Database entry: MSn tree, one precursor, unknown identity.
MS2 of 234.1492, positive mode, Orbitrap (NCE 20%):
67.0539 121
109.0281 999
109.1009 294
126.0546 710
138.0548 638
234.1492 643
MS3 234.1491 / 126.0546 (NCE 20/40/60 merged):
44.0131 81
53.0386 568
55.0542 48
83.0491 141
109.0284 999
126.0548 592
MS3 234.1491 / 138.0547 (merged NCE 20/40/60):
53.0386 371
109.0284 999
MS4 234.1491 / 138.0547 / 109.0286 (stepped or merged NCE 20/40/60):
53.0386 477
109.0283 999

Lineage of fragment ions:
C14H20NO2+, minus C8H12 gives C6H8NO2+
C14H20NO2+, minus C7H12 gives C7H8NO2+, minus CH3N gives C6H5O2+
Adduct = [M+H-H2O]+
Formula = C14H21NO3
Smiles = Cc1ccc(C(=O)NCC2(O)CCCCCC2)o1
